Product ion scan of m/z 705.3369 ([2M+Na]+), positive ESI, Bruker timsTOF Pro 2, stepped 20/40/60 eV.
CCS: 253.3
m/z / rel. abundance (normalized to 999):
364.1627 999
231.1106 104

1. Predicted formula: C19H23N3O3
2. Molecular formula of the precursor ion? C38H46N6NaO6+
3. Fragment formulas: 364.1627 C19H23N3NaO3+, 231.1106 C11H16N2NaO2+
4. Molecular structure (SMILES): C1CC(NC(=O)c2occc2C)CCN1C(=O)Nc1ccc(C)cc1
